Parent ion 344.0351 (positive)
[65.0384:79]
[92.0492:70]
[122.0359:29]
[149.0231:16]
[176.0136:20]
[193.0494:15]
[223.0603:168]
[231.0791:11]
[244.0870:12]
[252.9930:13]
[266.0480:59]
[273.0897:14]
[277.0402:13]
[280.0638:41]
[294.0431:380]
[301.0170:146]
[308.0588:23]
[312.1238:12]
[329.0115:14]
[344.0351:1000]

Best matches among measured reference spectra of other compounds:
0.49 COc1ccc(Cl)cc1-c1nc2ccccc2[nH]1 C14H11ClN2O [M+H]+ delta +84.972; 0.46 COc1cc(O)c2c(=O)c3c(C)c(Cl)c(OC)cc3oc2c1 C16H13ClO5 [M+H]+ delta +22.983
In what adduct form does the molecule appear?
[M+H]+
Candidate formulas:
C17H11Cl2N3O (-0.3 ppm), C11H16F2NO3PS2 (+0.3 ppm), C13H14NO6PS (-0.4 ppm); 57 CHNOPSFCl formulas within 5 ppm
Molecular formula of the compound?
C17H11Cl2N3O
Major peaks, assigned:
294.0431 C16H9ClN3O+; 280.0638 C16H11ClN3+; 266.0480 C15H9ClN3+
Which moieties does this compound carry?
benzene ring; pyridine; imidazole; aryl chloride
Structural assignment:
n1(C)c(=O)c(-c2nc3ccccc3[nH]2)c(Cl)c2cc(Cl)ccc21
Common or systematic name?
3-(1H-benzimidazol-2-yl)-4,6-dichloro-1-methyl-2(1H)-quinolinone
Instrument:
Orbitrap ID-X
Collision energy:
merged NCE 20/60/75
